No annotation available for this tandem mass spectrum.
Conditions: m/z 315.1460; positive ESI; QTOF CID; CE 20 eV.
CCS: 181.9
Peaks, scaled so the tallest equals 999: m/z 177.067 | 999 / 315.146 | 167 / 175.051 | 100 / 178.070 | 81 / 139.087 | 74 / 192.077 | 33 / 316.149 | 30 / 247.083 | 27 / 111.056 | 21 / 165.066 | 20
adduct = [M+H]+
formula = C16H18N4O3
groups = aniline nitrogen, benzene ring
smiles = Cn1c(=O)oc2ccc(NCc3nc(C4CCCC4)no3)cc21
